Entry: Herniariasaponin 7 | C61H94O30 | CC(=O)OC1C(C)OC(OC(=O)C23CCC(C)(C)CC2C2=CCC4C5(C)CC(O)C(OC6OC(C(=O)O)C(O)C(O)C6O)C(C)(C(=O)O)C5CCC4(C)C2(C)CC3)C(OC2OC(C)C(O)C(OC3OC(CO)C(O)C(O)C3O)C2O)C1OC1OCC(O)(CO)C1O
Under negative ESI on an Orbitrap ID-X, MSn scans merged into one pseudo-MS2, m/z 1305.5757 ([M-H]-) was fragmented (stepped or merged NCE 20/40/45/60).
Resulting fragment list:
strong (>30%): 71.014 [C3H3O2-] 72.993 [C2HO3-] 85.029 [C4H5O2-] 113.024 [C5H5O3-] 193.035 [C6H9O7-]
medium (5-30%): 41.003 [C2HO-] 43.019 [C2H3O-] 44.998 [CHO2-] 55.019 [C3H3O-] 57.034 [C3H5O-] 59.014 [C2H3O2-] 67.019 [C4H3O-] 73.029 [C3H5O2-] 84.022 [C4H4O2-] 89.024 [C3H5O3-] 95.014 [C5H3O2-] 101.024 [C4H5O3-] 103.003 [C3H3O4-] 131.035 [C5H7O4-] 133.014 [C4H5O5-]
